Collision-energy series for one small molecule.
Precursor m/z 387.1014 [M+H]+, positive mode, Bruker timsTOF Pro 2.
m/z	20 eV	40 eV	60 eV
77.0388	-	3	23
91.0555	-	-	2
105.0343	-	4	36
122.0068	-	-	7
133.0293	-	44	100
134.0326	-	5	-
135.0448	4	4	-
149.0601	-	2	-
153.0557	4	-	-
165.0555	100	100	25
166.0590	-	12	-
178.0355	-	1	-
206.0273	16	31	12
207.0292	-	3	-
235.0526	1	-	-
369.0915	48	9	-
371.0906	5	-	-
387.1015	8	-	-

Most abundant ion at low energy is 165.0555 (C9H9O3+); at high energy it is 133.0293 (C8H5O2+).
1. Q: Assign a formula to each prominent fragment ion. 369.0915 C19H17N2O4S+, 206.0273 C10H8NO2S+, 165.0555 C9H9O3+, 133.0293 C8H5O2+, 105.0343 C7H5O+, 77.0388 C6H5+
2. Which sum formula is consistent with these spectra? C19H18N2O5S
3. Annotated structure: OC(=O)c1cc(CNC(=O)c2ccc3c(c2)NC(=O)C(C)S3)ccc1OC
